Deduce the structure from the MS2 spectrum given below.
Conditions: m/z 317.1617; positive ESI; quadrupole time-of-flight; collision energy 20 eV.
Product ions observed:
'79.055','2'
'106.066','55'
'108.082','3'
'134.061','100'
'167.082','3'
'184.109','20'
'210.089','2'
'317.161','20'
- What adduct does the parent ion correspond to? [M+H]+
- MolecularFormula: C16H20N4O3
- Write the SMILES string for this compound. Cn1cc(OC2COCC2NC(=O)c2[nH]ccc2C2CC2)cn1
